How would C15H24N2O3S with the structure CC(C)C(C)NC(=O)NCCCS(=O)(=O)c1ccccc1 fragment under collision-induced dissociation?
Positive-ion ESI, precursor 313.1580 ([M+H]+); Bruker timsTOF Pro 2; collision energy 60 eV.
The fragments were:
77.039 <999> (C6H5+)
97.011 <74> (C5H5S+)
125.006 <135> (C6H5OS+)
141.001 <66> (C6H5O2S+)
Collision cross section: 175.3
